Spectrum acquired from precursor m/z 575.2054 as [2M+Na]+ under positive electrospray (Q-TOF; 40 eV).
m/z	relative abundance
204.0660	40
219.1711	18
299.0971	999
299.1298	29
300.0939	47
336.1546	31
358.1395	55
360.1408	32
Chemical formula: C15H14F2N2O. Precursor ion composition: C30H28F4N4NaO2+. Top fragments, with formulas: 299.0971 C15H14F2N2NaO+.
